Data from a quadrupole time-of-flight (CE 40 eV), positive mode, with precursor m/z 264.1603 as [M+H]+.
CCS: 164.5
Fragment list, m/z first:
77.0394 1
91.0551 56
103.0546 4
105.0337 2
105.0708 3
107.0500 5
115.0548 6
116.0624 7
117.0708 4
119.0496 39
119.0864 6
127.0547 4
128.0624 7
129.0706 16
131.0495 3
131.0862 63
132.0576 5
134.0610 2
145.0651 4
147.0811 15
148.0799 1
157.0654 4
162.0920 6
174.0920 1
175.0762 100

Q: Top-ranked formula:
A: C15H21NO3
Q: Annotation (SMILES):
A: CC(C)(CO)NC(=O)c1cccc(C2CCOC2)c1
